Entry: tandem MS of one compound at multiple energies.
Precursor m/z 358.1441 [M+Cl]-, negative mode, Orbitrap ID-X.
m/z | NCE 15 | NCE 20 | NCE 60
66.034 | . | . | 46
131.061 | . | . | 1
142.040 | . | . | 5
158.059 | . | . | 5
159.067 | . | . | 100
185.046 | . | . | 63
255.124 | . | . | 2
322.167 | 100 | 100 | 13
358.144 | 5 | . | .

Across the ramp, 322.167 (C18H20N5O-) is the base peak at the low end and 159.067 (C8H7N4-) at the high end.
Question: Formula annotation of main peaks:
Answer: 322.167 C18H20N5O-; 185.046 C9H5N4O-; 159.067 C8H7N4-; 66.034 C4H4N-
Question: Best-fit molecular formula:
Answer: C18H21N5O
Question: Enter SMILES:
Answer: CC(C)CC(C(=O)Nc1cccc(-c2ncn[nH]2)c1)n1cccc1
